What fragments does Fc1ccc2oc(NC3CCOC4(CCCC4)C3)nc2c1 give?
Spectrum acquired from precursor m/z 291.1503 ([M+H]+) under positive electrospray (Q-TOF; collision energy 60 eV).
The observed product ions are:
77.0396, 31
79.0553, 13
83.0304, 61
91.0551, 14
93.0708, 11
95.0862, 8 [C7H11+]
98.0410, 19
108.0251, 9 [C6H3FN+]
109.0454, 16 [C7H6F+]
110.0423, 8 [C6H5FN+]
111.0252, 90
124.0563, 11
137.0277, 9 [C7H4FNO+]
138.0360, 15 [C7H5FNO+]
151.0434, 13
152.0494, 78
153.0469, 100 [C7H6FN2O+]
165.0471, 13 [C8H6FN2O+]
179.0624, 91 [C9H8FN2O+]
191.0624, 15 [C10H8FN2O+]
Collision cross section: 166.5
